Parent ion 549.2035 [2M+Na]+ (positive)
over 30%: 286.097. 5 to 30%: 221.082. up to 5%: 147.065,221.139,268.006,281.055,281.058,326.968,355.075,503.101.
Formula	C13H14FN3O2
Instrument	Bruker timsTOF Pro 2
Collision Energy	stepped 20/40/60 eV
Ccs	235.4
